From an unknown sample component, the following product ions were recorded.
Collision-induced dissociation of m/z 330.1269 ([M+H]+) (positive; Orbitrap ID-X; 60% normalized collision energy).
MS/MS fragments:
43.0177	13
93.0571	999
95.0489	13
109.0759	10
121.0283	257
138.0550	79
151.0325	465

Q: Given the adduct [M+H]+, what is the neutral mass? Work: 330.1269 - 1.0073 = 329.1196 Da.
Tolerance 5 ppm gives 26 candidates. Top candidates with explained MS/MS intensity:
C17H19N3O2S -0.5 ppm, 100%
C16H21ClFNO3 +0.7 ppm, 99%
C14H20FN3O3S -4.0 ppm, 100%
Rather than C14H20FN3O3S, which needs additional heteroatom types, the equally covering C17H19N3O2S is selected (-0.5 ppm, RDBE 10).
Interpreting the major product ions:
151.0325 C7H7N2S+, loss of C10H13NO2
138.0550 C7H8NO2+, loss of C10H12N2S
121.0283 C7H5O2+, loss of C10H15N3S
93.0571 C6H7N+, loss of C11H13N2O2S
Pieces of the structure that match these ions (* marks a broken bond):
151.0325 *C(=S)NCc1cccnc1
138.0550 *NC(=O)c1ccccc1O*
121.0283 *Oc1ccccc1C(*)=O
93.0571 *Cc1cccnc1
Everything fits N-(2-isopropoxybenzoyl)-N'-(3-pyridinylmethyl)thiourea, C17H19N3O2S, SMILES CC(C)Oc1ccccc1C(=O)NC(=S)NCc1cccnc1.
